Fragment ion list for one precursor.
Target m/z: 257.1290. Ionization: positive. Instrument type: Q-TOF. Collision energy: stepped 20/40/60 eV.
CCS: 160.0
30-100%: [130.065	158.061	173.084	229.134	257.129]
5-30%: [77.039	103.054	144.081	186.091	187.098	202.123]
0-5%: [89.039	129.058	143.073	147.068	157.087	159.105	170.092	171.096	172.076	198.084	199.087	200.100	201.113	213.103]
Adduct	[M+H]+
Formula	C15H16N2O2
Smiles	COc1ccc2nc(C)cc(C(=O)NC3CC3)c2c1
